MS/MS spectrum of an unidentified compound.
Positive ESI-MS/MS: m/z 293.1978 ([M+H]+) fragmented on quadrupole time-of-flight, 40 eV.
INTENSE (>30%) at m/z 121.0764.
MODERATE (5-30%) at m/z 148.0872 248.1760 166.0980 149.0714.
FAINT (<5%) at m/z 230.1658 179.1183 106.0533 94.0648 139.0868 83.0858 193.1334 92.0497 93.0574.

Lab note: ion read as [M+H]+, so M = 293.1978 - 1.0073 = 292.1905 Da.
Considering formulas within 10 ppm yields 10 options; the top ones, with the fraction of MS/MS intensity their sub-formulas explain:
C15H24N4O2 +2.0 ppm, 96%
C10H25ClN8 +5.0 ppm, 10%
C8H21FN10O +7.3 ppm, 5%
m/z 248.1760 -> C14H22N3O+ (from C15H24N4O2); no match within C10H25ClN8.
Fragment-based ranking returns C15H24N4O2; error = +2.0 ppm, RDBE = 6.
Fragment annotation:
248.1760 C14H22N3O+, loss of formamide (or NH3 + CO) (CH3NO)
166.0980 C8H12N3O+, loss of C7H13NO
149.0714 C8H9N2O+, loss of C7H16N2O
148.0872 C8H10N3+, loss of C7H15NO2
121.0764 C7H9N2+, loss of C8H16N2O2
Taken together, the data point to CCC(NC(=O)c1cc(N(C)C)ccn1)(C(N)=O)C(C)C (C15H24N4O2).
